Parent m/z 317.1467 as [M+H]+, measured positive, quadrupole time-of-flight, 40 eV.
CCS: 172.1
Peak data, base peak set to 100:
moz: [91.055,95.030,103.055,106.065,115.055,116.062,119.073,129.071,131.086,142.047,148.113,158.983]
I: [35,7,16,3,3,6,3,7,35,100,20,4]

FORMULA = C18H18F2N2O
SMILES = c1cc(F)cc(NCC(=O)NCC2(c3ccccc3)CC2)c1F
